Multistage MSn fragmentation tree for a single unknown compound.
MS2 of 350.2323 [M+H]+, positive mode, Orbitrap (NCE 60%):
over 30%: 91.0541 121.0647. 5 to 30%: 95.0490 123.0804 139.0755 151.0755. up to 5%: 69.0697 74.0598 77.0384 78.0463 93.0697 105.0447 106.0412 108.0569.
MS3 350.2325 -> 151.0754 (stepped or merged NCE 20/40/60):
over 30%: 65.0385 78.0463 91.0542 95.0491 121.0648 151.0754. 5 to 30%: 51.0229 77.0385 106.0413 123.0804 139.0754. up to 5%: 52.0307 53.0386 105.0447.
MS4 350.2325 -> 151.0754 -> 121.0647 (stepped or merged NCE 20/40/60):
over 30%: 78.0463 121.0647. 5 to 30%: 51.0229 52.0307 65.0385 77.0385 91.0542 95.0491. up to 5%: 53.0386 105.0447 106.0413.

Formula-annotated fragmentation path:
C20H32NO4+ -(C11H21NO2)-> C9H11O2+ -(CH2O)-> C8H9O+
Question: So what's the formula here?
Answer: C20H31NO4
Question: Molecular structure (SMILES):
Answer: COc1ccc(OC)c(CN(CCO)C(=O)CC2CCCCCC2)c1
